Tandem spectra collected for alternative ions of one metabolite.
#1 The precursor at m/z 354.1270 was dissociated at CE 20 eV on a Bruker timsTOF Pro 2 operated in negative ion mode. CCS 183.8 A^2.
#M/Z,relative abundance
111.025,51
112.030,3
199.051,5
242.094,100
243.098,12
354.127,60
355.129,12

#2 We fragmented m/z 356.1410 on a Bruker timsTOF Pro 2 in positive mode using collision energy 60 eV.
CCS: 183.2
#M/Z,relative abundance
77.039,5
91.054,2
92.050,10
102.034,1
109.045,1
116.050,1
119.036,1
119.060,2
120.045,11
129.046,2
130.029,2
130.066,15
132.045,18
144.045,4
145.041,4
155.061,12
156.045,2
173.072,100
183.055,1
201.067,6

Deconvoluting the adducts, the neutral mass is 355.1343 from 354.1270 as [M-H]-; 355.1337 from 356.1410 as [M+H]+.
Formula: C19H18FN3O3
Fragments: from the [M-H]- precursor, 199.051 C11H7N2O2-; 111.025 C6H4FO-
Smiles: O=C(CCc1nc2ccccc2c(=O)[nH]1)NCCOc1ccccc1F
